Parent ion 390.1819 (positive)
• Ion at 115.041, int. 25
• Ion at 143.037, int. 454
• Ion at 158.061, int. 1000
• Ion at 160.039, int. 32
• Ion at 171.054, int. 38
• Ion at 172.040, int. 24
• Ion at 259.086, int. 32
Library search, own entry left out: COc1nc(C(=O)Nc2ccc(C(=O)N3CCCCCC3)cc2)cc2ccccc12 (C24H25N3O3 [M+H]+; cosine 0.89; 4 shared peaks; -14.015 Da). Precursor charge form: [M+H]+. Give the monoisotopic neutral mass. 389.1739. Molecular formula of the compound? C23H23N3O3. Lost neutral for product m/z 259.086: C6H13NO2. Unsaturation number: 14. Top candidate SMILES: C1CCCN1C(=O)c1c(C)cccc1NC(=O)c1cc2ccccc2c(OC)n1. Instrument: Bruker timsTOF Pro 2. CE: 60 eV. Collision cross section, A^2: 195.5.
